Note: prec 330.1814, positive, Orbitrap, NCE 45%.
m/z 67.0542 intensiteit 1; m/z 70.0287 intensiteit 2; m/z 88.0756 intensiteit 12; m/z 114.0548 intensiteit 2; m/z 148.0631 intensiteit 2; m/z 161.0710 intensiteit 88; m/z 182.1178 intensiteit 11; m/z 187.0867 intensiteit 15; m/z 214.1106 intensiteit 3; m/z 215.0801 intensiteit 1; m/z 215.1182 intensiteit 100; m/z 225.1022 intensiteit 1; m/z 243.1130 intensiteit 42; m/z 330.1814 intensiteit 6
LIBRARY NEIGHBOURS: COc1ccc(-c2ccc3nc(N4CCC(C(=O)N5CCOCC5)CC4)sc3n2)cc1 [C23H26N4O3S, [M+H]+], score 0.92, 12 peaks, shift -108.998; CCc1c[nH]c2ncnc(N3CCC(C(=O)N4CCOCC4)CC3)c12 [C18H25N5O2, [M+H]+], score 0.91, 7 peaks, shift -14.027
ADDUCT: [M+H]+
FORMULA: C18H23N3O3
FRAGMENTS: 243.1130 C14H15N2O2+; 215.1182 C13H15N2O+; 187.0867 C11H11N2O+; 182.1178 C10H16NO2+; 161.0710 C9H9N2O+; 88.0756 C4H10NO+
SMILES: Cc1ccc2oc(N3CCC(C(=O)N4CCOCC4)CC3)nc2c1
